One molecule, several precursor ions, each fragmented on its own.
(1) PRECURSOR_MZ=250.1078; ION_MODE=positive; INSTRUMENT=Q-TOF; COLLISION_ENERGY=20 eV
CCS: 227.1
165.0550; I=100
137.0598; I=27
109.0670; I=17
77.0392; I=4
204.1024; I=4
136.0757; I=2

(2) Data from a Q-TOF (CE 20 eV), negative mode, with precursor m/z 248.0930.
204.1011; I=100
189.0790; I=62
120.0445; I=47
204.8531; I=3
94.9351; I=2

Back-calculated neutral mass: 249.1005 from 250.1078 as [M+H]+; 249.1003 from 248.0930 as [M-H]-.
Formula	C13H15NO4
Fragments	from the [M+H]+ precursor, 204.1024 C12H14NO2+, 165.0550 C9H9O3+, 137.0598 C8H9O2+, 109.0670 C7H9O+, 77.0392 C6H5+
Smiles	COc1ccc(C(NC(=O)C2CC2)C(=O)O)cc1
